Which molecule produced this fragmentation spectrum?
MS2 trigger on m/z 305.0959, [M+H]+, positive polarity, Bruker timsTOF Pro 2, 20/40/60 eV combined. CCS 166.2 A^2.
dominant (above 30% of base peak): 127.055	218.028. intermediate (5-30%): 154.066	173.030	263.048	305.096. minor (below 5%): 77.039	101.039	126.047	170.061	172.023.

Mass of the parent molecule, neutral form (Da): 304.0882. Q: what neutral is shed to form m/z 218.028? C4H9NO. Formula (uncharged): C15H16N2O3S. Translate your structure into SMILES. CC(C)NC(=O)CN1c2cccc3cccc(c23)S1(=O)=O.
